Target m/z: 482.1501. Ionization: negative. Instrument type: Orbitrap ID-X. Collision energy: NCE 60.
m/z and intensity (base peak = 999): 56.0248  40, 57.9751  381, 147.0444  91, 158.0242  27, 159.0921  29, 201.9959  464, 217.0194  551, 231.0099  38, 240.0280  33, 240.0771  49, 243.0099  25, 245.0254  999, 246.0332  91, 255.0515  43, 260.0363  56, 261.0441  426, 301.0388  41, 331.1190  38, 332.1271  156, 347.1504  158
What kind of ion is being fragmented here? [M+HCOO]-
Formula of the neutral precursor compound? C22H23N5O3S
Assign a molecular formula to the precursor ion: C23H24N5O5S-
Note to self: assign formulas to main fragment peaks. 301.0388 C13H9N4O3S-, 261.0441 C11H9N4O2S-, 246.0332 C11H8N3O2S-, 217.0194 C9H5N4OS-, 57.9751 CNS-
Compound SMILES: c12oc(-c3nnc(SCC(=O)Nc4ccccc4C(C)C)n3N)cc1cccc2OC
